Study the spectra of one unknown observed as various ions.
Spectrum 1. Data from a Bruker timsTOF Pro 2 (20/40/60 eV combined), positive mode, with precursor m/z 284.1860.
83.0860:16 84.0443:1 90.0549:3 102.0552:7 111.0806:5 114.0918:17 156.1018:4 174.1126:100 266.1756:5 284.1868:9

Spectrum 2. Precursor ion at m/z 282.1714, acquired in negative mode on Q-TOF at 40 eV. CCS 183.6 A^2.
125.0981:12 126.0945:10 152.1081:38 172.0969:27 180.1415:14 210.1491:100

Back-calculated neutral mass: 283.1787 from 284.1860 as [M+H]+; 283.1787 from 282.1714 as [M-H]-.
{"formula": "C15H25NO4", "fragments": "from the [M-H]- precursor, 180.1415 C11H18NO-, 152.1081 C9H14NO-, 126.0945 C7H12NO-, 125.0981 C8H13O-", "smiles": "O=C(O)CCN(C(=O)CC1CCCC1)C1CCOCC1", "name": "3-[2-cyclopentyl-N-(oxan-4-yl)acetamido]propanoic acid"}
